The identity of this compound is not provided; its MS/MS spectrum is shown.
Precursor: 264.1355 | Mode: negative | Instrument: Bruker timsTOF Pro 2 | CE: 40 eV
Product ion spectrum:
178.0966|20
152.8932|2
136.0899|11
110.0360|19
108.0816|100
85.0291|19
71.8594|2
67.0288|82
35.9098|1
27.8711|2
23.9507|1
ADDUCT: [M-H]-
FORMULA: C13H19N3O3
GROUPS: carboxylic acid, amide, pyrazole
SMILES: CC(CNC(=O)c1ccnn1C1CCCC1)C(=O)O
